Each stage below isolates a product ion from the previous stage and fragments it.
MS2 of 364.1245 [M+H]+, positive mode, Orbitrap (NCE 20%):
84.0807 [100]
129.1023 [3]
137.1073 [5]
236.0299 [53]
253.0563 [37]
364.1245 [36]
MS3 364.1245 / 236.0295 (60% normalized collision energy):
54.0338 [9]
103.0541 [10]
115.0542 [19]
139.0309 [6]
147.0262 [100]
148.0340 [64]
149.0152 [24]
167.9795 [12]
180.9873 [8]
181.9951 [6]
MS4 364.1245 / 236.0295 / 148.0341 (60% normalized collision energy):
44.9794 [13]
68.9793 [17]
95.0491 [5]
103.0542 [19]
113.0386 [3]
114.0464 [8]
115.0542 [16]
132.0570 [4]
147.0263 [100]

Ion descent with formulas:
C18H23ClN3OS+, minus C6H12N2O gives C12H11ClNS+
Formula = C18H22ClN3OS
Smiles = Cc1sc(C(C)NC(=O)C2CCCCN2)nc1-c1ccc(Cl)cc1
